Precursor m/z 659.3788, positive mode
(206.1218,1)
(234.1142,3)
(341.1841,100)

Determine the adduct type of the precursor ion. [2M+Na]+. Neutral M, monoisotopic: 318.1943. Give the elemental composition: C18H26N2O3. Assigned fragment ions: 341.1841 C18H26N2NaO3+; 234.1142 C13H16NO3+. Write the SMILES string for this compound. COC(C)C(=O)N(CC(=O)N1CCCCC1)c1cccc(C)c1. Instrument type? Bruker timsTOF Pro 2. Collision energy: 40 eV. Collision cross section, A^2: 258.3.
